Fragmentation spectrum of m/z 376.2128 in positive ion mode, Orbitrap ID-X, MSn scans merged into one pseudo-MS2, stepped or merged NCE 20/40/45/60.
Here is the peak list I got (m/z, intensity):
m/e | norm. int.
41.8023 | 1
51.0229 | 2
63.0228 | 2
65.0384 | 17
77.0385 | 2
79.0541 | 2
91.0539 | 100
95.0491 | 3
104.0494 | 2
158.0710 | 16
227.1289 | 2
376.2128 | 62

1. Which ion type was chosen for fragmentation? [M+H]+
2. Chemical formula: C22H25N5O
3. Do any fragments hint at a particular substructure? 91.0539 = benzyl/tropylium
4. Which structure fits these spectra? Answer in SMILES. Cc1cc(C)c2c(N3CCCC3)nc(C(=O)N(C)Cc3ccccc3)nc2n1
5. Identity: N-BENZYL-N,5,7-TRIMETHYL-4-(PYRROLIDIN-1-YL)PYRIDO[2,3-D]PYRIMIDINE-2-CARBOXAMIDE
